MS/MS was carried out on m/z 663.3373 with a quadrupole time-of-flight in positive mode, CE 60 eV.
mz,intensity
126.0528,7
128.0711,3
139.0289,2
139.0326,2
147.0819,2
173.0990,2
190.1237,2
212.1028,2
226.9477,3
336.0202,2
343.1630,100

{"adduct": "[2M+Na]+", "formula": "C17H24N2O4", "name": "2-methyl-3-{3-methyl-2-[(3-methylphenyl)formamido]butanamido}propanoic acid", "smiles": "Cc1cccc(C(=O)NC(C(=O)NCC(C)C(=O)O)C(C)C)c1"}
